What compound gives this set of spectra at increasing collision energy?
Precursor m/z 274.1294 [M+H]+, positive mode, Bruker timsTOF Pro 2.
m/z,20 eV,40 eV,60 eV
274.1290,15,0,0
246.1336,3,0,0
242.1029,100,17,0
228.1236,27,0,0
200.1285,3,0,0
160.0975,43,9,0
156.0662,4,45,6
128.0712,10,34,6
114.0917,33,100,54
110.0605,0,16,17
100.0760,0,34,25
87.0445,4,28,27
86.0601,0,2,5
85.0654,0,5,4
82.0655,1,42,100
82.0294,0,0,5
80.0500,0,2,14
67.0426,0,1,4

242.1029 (C11H16NO5+) rules the low-energy spectrum, and 82.0655 (C5H8N+) rules the high-energy one.
1. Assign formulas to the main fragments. 242.1029 C11H16NO5+, 228.1236 C11H18NO4+, 160.0975 C7H14NO3+, 156.0662 C7H10NO3+, 128.0712 C6H10NO2+, 114.0917 C6H12NO+, 110.0605 C6H8NO+, 100.0760 C5H10NO+
2. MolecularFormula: C12H19NO6
3. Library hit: 1-(1,4-dioxane-2-carbonyl)-2-(methoxymethyl)pyrrolidine-2-carboxylic acid
4. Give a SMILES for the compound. COCC1(C(=O)O)CCCN1C(=O)C1COCCO1
